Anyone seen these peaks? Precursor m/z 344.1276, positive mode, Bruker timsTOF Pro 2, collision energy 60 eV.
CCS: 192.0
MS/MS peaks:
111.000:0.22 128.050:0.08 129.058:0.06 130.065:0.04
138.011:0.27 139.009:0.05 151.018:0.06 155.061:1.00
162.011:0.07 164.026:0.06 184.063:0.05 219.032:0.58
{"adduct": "[M+H]+", "fragments": "219.032 C11H8ClN2O+, 155.061 C10H7N2+, 111.000 C6H4Cl+", "formula": "C17H18ClN5O", "rdbe": "11", "smiles": "Cc1cn(-c2ccccc2Cl)nc1C(=O)Nc1cnn(C(C)C)c1"}
